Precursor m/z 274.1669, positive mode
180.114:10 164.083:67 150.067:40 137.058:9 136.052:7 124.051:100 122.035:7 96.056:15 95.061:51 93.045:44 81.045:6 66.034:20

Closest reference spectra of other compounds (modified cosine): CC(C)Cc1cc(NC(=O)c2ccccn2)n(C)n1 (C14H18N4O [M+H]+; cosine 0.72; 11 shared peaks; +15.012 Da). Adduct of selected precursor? [M+H]+. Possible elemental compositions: C6H21ClFN9 (+1.4 ppm), C14H19N5O (+2.4 ppm), C12H24N3O2P (-3.6 ppm), C14H27NS2 (+4.1 ppm), C8H21F2N5O3 (-5.9 ppm); 10 CHNOPSFCl formulas within 10 ppm. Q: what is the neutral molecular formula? C14H19N5O. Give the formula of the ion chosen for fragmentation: C14H20N5O+. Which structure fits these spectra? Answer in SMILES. Cc1cnc(C(=O)Nc2cc(C(C)(C)C)nn2C)cn1. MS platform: Bruker timsTOF Pro 2. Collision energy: 60 eV. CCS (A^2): 170.8.
